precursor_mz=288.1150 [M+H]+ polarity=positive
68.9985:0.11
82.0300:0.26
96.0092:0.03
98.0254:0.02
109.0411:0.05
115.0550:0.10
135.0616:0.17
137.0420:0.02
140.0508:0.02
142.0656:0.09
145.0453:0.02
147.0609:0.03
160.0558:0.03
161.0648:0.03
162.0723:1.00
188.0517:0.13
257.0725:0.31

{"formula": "C15H14FN3O2", "fragments": "257.0725 C14H10FN2O2+; 135.0616 C9H8F+", "rdbe": "10", "smiles": "c1nc(C=Cc2ccc(C)c(F)c2)[nH]c(=O)c1C(=O)NC", "instrument": "Bruker timsTOF Pro 2", "collision_energy": "40 eV", "ccs": "171.6"}
